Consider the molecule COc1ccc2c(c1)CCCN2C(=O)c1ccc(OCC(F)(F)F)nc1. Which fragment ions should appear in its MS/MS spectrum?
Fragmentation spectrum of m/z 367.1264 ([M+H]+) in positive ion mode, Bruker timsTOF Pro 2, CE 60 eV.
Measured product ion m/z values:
93.0211 | 100 (C5H3NO+); 95.0129 | 13; 101.0200 | 19; 107.0370 | 11 (C6H5NO+); 122.0241 | 23 (C6H4NO2+); 136.0374 | 37; 148.0763 | 98; 149.0213 | 12; 162.0919 | 14 (C10H12NO+); 163.0992 | 14 (C10H13NO+); 176.0324 | 65 (C7H5F3NO+); 204.0274 | 92 (C8H5F3NO2+)
CCS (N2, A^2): 184.0
